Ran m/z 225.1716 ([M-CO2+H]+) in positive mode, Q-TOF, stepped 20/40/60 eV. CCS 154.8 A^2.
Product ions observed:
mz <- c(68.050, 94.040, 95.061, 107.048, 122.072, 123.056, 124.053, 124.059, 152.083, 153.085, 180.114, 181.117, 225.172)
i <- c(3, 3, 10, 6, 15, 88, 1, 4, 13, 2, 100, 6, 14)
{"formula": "C12H20N4O3", "smiles": "Cc1noc(COCC(=O)N2CC(C)NC(C)C2)n1", "name": "1-(3,5-dimethylpiperazin-1-yl)-2-[(3-methyl-1,2,4-oxadiazol-5-yl)methoxy]ethan-1-one"}
